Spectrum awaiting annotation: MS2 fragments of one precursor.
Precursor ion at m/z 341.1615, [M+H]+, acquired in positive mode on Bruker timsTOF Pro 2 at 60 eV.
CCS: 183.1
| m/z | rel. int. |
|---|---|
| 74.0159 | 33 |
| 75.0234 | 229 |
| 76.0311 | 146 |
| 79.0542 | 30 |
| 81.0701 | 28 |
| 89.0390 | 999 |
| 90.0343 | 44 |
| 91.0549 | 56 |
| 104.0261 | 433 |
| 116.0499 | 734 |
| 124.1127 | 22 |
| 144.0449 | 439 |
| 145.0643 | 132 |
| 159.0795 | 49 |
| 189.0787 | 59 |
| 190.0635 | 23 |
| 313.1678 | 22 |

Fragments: 144.0449 C9H6NO+; 116.0499 C8H6N+; 89.0390 C7H5+
Formula: C18H20N4O3
Rdbe: 11
Smiles: O=C(O)C1CC2CCCCC2N1C(=O)c1ccc(-n2ccnn2)cc1
